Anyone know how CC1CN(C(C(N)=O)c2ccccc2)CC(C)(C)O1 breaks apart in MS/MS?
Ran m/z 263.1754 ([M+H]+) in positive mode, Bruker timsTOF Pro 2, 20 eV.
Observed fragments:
84.081:15 106.066:22 112.113:3 128.107:25 129.115:55 134.061:22 145.102:22 146.098:20 191.118:26 200.144:5 218.154:38 228.139:17 246.149:62 263.176:100
